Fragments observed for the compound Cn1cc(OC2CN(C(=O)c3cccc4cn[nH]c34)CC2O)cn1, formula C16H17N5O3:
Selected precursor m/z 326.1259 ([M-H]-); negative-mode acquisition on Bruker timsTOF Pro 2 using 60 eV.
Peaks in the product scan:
210.0671 (6), 183.0562 (12), 182.0727 (5), 182.0484 (3), 142.0394 (3), 140.0374 (3), 117.0454 (100), 116.0379 (23), 115.0299 (6), 97.0408 (14), 82.0172 (7), 66.0351 (5)
CCS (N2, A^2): 179.4
